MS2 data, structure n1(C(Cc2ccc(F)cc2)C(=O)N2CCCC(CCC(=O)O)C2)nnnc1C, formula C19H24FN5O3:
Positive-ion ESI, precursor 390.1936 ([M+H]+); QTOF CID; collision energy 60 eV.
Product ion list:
79.0544 9 C6H7+
81.0700 11 C6H9+
95.0858 29 C7H11+
96.0809 100 C6H10N+
103.0547 7 C8H7+
109.0447 15 C7H6F+
110.0975 11 C7H12N+
121.0446 10 C8H6F+
123.0809 10 C8H11O+
138.0917 22 C8H12NO+
140.1071 32 C8H14NO+
162.0594 16
